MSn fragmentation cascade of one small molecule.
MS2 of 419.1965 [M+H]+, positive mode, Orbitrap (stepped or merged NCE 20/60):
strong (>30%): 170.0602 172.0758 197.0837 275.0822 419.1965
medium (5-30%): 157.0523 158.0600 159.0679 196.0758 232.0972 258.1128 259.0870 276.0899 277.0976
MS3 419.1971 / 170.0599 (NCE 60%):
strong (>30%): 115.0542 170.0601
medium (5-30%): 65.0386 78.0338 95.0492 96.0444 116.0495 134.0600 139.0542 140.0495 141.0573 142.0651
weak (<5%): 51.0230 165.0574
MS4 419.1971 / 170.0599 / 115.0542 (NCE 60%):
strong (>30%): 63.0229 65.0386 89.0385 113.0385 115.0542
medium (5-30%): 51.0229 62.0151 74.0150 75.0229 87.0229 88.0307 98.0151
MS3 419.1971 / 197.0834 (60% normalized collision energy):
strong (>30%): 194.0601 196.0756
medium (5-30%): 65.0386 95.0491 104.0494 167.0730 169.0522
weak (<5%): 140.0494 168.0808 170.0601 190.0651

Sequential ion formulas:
C25H27N2O4+, minus C14H19NO3 gives C11H8NO+, minus C2HNO gives C9H7+
C25H27N2O4+, minus C12H16NO3 gives C13H11NO+
Q: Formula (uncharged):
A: C25H26N2O4
Q: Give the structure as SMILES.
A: CCN1C(=CC=Cc2oc3ccccc3[n+]2CCCCCC(=O)[O-])Oc2ccccc21
Q: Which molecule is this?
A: CY2
